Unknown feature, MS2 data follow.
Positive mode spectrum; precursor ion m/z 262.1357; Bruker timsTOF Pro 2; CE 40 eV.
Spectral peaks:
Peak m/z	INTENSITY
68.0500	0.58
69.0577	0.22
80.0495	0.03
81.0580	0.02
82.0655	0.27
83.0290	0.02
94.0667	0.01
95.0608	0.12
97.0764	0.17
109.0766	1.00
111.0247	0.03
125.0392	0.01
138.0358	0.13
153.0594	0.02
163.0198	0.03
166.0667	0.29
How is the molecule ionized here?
[M+H]+
What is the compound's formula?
C14H16FN3O
Identify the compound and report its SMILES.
Cc1nn(C)cc1CN1CCOc2cc(F)ccc21
Putative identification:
4-[(1,3-dimethyl-1H-pyrazol-4-yl)methyl]-7-fluoro-3,4-dihydro-2H-1,4-benzoxazine
